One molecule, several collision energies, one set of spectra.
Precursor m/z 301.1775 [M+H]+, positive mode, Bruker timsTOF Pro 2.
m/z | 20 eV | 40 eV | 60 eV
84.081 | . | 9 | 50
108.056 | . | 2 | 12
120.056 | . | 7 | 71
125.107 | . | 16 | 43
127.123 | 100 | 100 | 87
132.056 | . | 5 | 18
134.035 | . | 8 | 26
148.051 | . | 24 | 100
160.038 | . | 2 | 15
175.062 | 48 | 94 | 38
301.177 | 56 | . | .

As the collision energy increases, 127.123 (C7H15N2+) gives way to 148.051 (C7H6N3O+) as the dominant ion.
Peak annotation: 175.062 C8H7N4O+; 160.038 C7H4N4O+; 148.051 C7H6N3O+; 134.035 C6H4N3O+; 132.056 C7H6N3+; 127.123 C7H15N2+; 125.107 C7H13N2+; 120.056 C6H6N3+
Formula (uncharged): C15H20N6O
Structure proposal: Cn1cc(-c2n[nH]cc2C(=O)N2CCN3CCCC3C2)cn1
